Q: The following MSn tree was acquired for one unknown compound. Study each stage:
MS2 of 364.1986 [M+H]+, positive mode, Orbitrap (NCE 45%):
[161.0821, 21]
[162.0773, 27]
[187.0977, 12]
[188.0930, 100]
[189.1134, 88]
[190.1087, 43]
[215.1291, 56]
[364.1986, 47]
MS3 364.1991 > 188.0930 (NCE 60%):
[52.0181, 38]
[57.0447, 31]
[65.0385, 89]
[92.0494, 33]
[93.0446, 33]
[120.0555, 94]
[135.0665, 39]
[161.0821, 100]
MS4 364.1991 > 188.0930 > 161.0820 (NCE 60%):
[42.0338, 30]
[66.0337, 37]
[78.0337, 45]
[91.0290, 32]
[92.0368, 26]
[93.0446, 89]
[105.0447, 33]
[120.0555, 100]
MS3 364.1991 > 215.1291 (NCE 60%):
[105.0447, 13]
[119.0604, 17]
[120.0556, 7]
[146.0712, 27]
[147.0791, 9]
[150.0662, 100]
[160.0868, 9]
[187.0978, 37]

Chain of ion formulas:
C18H22N9+ -(C9H12N4)-> C9H10N5+ -(CHN)-> C8H9N4+
C18H22N9+ -(C6H7N5)-> C12H15N4+
Formula	C18H21N9
Smiles	Cc1cc2c(N3CCCN(c4ccc5nnc(C)n5n4)CC3)nccn2n1
